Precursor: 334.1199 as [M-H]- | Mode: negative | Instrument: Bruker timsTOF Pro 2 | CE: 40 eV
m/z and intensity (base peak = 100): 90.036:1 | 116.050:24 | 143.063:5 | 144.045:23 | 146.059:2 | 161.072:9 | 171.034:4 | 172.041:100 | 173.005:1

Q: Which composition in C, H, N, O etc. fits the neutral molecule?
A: C19H17N3O3
Q: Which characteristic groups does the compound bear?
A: amide, lactam, benzene ring
Q: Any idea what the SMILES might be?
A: NC(=O)C1Cc2ccccc2N1C(=O)Cc1ccc2c(c1)NC(=O)C2
